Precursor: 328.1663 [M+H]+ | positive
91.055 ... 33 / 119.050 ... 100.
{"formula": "C18H21N3O3", "fragments": "119.050 C8H7O+, 91.055 C7H7+", "smiles": "O=C(c1ccc(C)cc1)N1CCOC(C)C1c1nc(C2CC2)no1", "instrument": "Bruker timsTOF Pro 2", "collision_energy": "40 eV", "ccs": "179.3"}
